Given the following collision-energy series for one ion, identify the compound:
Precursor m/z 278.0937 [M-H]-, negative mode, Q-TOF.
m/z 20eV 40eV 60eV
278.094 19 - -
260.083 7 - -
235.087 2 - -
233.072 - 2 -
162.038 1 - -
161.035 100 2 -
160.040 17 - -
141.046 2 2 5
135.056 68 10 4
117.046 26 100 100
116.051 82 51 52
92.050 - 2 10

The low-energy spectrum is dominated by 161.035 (C8H5N2O2-), the high-energy spectrum by 117.046 (C7H5N2-).
Which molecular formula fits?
C16H13N3O2
Which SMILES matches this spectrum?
NC(=O)c1ccccc1NC(=O)c1c[nH]c2ccccc12
